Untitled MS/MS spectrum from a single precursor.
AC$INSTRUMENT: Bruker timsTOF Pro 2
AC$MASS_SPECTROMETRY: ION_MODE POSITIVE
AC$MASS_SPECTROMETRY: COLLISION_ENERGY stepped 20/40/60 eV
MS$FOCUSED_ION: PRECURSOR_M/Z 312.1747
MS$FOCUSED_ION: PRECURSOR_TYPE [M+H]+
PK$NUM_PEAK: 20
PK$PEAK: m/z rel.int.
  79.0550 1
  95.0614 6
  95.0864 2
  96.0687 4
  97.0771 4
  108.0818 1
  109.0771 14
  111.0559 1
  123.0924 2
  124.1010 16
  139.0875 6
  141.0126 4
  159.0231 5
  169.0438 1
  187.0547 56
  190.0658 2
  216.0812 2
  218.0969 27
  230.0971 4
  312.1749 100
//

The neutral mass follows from [M+H]+ as 312.1747 - 1.0073 = 311.1674 Da.
Formula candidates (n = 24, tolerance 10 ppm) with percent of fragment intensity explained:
C13H19F2N7 +1.4 ppm, 97%
C15H25N3O2S +2.2 ppm, 100%
C13H27FNO4P +4.0 ppm, 83%
C10H26ClN7S +4.9 ppm, 80%
C8H22FN9OS +7.1 ppm, 94%
The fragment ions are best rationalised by C15H25N3O2S (delta +2.2 ppm, RDBE 5).
Given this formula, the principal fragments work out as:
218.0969 C8H16N3O2S+, loss of C7H10
124.1010 C7H12N2+, loss of C8H14NO2S
109.0771 C6H9N2+, loss of C9H17NO2S
97.0771 C5H9N2+, loss of C10H17NO2S
95.0614 C5H7N2+, loss of C10H19NO2S
Confirmed: CCn1nc(C)c(S(=O)(=O)N(C)C(C2CC2)C2CC2)c1C (C15H25N3O2S).
